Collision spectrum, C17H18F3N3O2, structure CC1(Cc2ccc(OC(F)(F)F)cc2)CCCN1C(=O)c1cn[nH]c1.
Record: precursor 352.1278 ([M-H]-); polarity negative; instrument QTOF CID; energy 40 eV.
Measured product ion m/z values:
LARGE, > 30 %: [84.991 [CF3O-] 176.083 [C9H10N3O-] 352.128 [C17H17F3N3O2-]]
MEDIUM, 5–30 %: [67.030 [C3H3N2-] 94.018 [C4H2N2O-] 266.130 [C16H16N3O-]]
SMALL, ≤ 5 %: [122.035 [C5H4N3O-] 136.050 [C6H6N3O-] 175.038 [C8H6F3O-] 195.093]
Ion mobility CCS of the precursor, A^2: 183.8
